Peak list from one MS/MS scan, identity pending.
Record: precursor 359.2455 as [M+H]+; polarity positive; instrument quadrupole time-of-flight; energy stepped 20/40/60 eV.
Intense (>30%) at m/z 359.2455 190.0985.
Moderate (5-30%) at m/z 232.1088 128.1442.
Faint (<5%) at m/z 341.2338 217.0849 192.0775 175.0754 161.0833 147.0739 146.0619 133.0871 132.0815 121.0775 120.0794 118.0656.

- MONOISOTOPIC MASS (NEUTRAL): 358.2369
- Write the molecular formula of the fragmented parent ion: C20H31N4O2+
- Major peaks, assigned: 232.1088 C12H14N3O2+, 190.0985 C10H12N3O+, 128.1442 C8H18N+
- Which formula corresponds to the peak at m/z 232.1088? C12H14N3O2+
- Seeing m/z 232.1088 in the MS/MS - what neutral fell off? C8H17N
- Give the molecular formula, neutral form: C20H30N4O2
- Total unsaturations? 8
- Predicted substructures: amide, pyridine, pyrrolidine, pyrazole
- Inferred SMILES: Cc1nc2c(c(C)c1CCC(=O)N1CCC(CC(C)C)C1)c(=O)[nH]n2C
